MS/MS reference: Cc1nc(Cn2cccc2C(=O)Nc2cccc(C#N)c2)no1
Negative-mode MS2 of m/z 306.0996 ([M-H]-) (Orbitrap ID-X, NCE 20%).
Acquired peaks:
# Abundant
41.998 [CNO-], 135.019, 222.066 [C13H8N3O-], 306.099 [C16H12N5O2-]
# Less abundant
109.040 [C5H5N2O-], 117.045 [C7H5N2-], 121.040 [C6H5N2O-], 210.066 [C12H8N3O-]
